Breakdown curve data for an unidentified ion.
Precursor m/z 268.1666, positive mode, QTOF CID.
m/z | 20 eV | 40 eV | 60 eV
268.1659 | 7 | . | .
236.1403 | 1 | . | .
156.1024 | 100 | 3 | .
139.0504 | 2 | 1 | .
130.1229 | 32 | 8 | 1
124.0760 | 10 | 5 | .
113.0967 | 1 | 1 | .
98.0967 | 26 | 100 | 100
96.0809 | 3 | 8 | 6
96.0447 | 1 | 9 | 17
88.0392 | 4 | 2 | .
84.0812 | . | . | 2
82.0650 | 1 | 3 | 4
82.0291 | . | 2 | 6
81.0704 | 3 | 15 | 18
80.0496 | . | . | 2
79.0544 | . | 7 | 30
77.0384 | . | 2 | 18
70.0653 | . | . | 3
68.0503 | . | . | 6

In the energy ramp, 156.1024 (C8H14NO2+) starts as the base peak and 98.0967 (C6H12N+) ends as it.
1. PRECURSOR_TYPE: [M+H]+
2. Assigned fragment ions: 156.1024 C8H14NO2+, 130.1229 C7H16NO+, 98.0967 C6H12N+, 96.0447 C5H6NO+, 81.0704 C6H9+, 79.0544 C6H7+, 77.0384 C6H5+
3. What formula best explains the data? C13H21N3O3
4. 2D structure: COCC1CCN(C(=O)NCc2cc(C)no2)CC1
